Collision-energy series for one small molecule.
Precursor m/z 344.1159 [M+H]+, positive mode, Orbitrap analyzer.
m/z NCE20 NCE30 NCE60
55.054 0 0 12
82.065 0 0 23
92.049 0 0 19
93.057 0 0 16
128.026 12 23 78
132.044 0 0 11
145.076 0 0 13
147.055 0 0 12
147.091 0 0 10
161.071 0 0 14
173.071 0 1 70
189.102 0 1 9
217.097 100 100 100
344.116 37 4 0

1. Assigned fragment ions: 217.097 C12H13N2O2+; 173.071 C10H9N2O+; 161.071 C9H9N2O+; 147.091 C9H11N2+; 147.055 C8H7N2O+; 145.076 C9H9N2+; 132.044 C8H6NO+; 128.026 C6H7ClN+
2. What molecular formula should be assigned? C18H18ClN3O2
3. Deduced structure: O=C(Nc1cccc(N2CCCCC2=O)c1)Nc1ccccc1Cl
